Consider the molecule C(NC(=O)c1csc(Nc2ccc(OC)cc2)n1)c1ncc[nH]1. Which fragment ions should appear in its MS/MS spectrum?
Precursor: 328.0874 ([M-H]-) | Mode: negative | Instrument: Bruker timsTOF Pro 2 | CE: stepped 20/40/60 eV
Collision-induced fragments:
"m/z","rel_int","annotation"
"118.030","10",""
"132.033","25",""
"150.002","13",""
"190.021","54",""
"233.026","57","C10H7N3O2S-"
"248.050","100","C11H10N3O2S-"
"313.063","16","C14H11N5O2S-"
"328.087","48","C15H14N5O2S-"
Collision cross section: 190.8
